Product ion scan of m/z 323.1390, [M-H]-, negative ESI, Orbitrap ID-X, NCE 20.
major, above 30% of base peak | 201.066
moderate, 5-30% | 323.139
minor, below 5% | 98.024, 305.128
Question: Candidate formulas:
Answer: C12H17FN8O2 (+1.3 ppm), C12H25FN4OS2 (+2.8 ppm), C9H21ClF4N6 (+3.2 ppm), C13H25ClN2O5 (+3.3 ppm), C19H20N2O3 (-3.4 ppm); 22 CHNOPSFCl formulas within 5 ppm
Question: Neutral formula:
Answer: C19H20N2O3
Question: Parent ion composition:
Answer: C19H19N2O3-
Question: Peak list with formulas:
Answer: 201.066 C11H9N2O2-, 98.024 C4H4NO2-
Question: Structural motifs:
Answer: amide; alcohol; methoxy; nitrile; benzene ring
Question: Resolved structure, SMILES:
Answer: COc1ccc(CC(C)(O)CNC(=O)c2cccc(C#N)c2)cc1
